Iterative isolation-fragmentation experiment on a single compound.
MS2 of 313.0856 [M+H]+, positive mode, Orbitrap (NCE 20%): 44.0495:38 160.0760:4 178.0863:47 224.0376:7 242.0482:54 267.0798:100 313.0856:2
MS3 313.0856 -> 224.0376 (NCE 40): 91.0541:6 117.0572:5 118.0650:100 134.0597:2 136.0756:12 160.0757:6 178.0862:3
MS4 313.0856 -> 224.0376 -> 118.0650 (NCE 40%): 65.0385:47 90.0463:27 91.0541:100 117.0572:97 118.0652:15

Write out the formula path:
C13H17N2O5S+ -(C3H7NO2)-> C10H10NO3S+ -(C2H2O3S)-> C8H8N+
{"formula": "C13H16N2O5S", "smiles": "CC(=O)N1CCc2ccc(S(=O)(=O)N(C)CC(=O)O)cc21"}
